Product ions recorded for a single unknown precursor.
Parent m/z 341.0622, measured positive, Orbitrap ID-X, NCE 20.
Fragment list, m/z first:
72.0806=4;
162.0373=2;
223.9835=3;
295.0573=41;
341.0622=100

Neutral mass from [M+H]+: 341.0622 - 1.0073 = 340.0549 Da.
Formula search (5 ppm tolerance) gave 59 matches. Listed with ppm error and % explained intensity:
C11H12ClF3N4O3 -0.2 ppm, 100%
C10H12F3N4O4P +0.3 ppm, 100%
C14H16N2O4S2 -0.7 ppm, 100%
C8H15F3N2O7S -0.8 ppm, 100%
Candidate C14H16N2O4S2 preferred (-0.7 ppm, RDBE 8); candidates such as C11H12ClF3N4O3 achieve the same coverage only with more heteroatom kinds.
Reading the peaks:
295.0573 C13H15N2O2S2+, loss of formic acid (or H2O + CO) (CH2O2)
72.0806 C4H10N+, loss of C10H7NO4S2; valine immonium
Annotation: CC(C)C(NS(=O)(=O)c1cnc(-c2ccccc2)s1)C(=O)O, C14H16N2O4S2
